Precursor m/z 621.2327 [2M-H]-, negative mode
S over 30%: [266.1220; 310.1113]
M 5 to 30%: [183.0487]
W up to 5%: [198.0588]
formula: C15H21NO4S
smiles: CC(C)c1ccc(S(=O)(=O)N2CCCC2CC(=O)O)cc1
instrument: Bruker timsTOF Pro 2
collision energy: 20/40/60 eV combined
ccs: 250.3
